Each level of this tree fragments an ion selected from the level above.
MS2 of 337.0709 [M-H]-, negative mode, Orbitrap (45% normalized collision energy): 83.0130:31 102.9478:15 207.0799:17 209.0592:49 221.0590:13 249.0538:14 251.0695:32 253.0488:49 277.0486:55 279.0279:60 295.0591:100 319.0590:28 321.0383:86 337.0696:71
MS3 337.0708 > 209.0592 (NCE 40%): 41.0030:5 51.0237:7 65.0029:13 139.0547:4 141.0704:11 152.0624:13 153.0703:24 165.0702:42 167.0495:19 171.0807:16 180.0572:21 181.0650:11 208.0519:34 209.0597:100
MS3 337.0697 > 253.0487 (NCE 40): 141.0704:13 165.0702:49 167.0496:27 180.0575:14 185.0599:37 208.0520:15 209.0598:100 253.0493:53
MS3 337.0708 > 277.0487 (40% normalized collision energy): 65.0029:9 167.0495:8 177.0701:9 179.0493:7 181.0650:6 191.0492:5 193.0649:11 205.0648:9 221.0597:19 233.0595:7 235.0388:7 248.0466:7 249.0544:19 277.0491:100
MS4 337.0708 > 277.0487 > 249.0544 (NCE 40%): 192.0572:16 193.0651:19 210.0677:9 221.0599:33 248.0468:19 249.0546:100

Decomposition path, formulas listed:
C19H13O6- -(C5H4O4)-> C14H9O2-
C19H13O6- -(C4H4O2)-> C15H9O4-
C19H13O6- -(C2H4O2)-> C17H9O4- -(CO)-> C16H9O3-
1. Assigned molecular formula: C19H14O6
2. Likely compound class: Neoflavones
3. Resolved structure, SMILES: CC(=O)c1c(O)c(C(C)=O)c2oc(=O)cc(-c3ccccc3)c2c1O
